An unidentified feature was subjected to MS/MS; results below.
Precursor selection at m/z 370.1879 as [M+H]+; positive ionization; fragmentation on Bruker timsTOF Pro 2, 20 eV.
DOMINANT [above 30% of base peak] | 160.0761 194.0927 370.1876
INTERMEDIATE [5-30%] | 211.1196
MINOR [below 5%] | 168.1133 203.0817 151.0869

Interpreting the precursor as [M+H]+ gives M = 370.1879 - 1.0073, i.e. 369.1806 Da.
Of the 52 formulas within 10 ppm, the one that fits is C19H23N5O3 (+1.4 ppm, RDBE 11).
Consistent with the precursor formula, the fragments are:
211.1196 C9H15N4O2+, loss of C10H9NO
203.0817 C11H11N2O2+, loss of C8H13N3O
194.0927 C9H12N3O2+, loss of C10H12N2O
168.1133 C8H14N3O+, loss of C11H10N2O2
160.0761 C10H10NO+, loss of C9H14N4O2
The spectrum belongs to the C19H23N5O3 compound c1ccccc1N1CC(NC(=O)N2CCC(c3nc(C)no3)CC2)CC1=O.
